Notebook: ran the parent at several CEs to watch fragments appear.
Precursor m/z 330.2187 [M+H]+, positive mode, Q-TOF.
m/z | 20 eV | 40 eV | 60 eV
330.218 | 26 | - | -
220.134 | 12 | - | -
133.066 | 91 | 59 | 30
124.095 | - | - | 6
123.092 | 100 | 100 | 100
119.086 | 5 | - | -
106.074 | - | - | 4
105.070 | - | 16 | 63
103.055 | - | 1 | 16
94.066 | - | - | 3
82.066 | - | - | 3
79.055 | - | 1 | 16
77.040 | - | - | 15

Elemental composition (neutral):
C19H27N3O2
2D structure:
COCCN(Cc1c(C)nn(C)c1C)C(=O)c1ccc(C)c(C)c1
Annotated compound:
N-(2-methoxyethyl)-3,4-dimethyl-N-[(1,3,5-trimethyl-1H-pyrazol-4-yl)methyl]benzamide
